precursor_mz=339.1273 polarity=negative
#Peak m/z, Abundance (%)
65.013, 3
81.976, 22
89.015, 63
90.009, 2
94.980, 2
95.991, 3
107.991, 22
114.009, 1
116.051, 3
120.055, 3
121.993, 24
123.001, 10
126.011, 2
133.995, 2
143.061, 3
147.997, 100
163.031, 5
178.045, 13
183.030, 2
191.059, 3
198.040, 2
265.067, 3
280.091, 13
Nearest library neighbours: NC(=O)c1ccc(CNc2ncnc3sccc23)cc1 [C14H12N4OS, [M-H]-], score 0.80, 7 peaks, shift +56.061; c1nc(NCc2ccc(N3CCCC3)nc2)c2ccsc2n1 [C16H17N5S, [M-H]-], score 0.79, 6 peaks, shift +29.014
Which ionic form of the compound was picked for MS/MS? [M-H]-
So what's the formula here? C18H20N4OS
Give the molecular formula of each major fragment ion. 280.091 C16H14N3S-; 178.045 C8H8N3S-; 147.997 C6H2N3S-; 143.061 C9H7N2-; 116.051 C8H6N-
Propose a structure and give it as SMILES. CCc1nc(NCc2ccc(CNC(C)=O)cc2)c2ccsc2n1
Instrument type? Bruker timsTOF Pro 2
Energy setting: 60 eV
CCS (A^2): 194.4
